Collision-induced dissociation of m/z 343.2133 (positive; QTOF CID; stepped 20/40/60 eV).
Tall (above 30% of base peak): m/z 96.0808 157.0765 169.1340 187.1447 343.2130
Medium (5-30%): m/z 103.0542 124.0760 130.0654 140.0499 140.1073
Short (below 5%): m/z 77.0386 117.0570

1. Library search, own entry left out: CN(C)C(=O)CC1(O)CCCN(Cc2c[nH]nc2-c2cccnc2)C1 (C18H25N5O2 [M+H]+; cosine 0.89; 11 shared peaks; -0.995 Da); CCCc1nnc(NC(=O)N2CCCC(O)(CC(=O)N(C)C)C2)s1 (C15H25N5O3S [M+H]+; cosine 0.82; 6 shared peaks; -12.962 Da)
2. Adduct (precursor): [M+H]+
3. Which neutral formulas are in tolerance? C19H26N4O2 (+1.3 ppm), C13H31ClN4O4 (+7.7 ppm), C16H27F5N2 (-10.0 ppm); 34 CHNOPSFCl formulas within 10 ppm
4. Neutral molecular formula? C19H26N4O2
5. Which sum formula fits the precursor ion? C19H27N4O2+
6. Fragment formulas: 187.1447 C9H19N2O2+; 169.1340 C9H17N2O+; 157.0765 C10H9N2+; 140.1073 C8H14NO+; 140.0499 C10H6N+; 124.0760 C7H10NO+; 96.0808 C6H10N+; 77.0386 C6H5+
7. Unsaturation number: 9
8. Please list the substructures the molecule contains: amide, alcohol, tertiary amine, benzene ring, piperidine, pyrazole
9. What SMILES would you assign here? CN(C)C(=O)CC1(O)CCCN(Cc2c[nH]nc2-c2ccccc2)C1
10. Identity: 2-{3-hydroxy-1-[(3-phenyl-1H-pyrazol-4-yl)methyl]piperidin-3-yl}-N,N-dimethylacetamide
